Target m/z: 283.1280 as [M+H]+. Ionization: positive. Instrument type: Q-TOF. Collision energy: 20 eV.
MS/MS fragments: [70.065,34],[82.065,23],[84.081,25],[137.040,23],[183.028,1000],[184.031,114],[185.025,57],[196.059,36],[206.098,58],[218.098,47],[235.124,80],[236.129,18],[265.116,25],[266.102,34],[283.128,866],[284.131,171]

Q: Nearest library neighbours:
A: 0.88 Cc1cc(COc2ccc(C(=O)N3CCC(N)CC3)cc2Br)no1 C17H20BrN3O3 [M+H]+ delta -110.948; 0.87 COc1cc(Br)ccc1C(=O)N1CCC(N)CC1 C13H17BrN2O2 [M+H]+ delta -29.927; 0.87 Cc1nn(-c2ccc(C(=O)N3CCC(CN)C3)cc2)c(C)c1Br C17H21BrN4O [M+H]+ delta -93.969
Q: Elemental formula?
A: C14H19FN2OS
Q: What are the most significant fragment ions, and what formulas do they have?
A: 266.102 C14H17FNOS+; 235.124 C13H16FN2O+; 218.098 C13H13FNO+; 206.098 C12H13FNO+; 196.059 C10H11FNS+; 183.028 C9H8FOS+; 70.065 C4H8N+
Q: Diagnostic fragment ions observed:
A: 70.065 = pyrrolinium (proline/pyrrolidine immonium)
Q: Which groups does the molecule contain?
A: amide, primary amine, thioether, benzene ring, pyrrolidine, aryl fluoride
Q: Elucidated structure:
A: c1cc(F)c(CSC)cc1C(=O)N1CCC(CN)C1
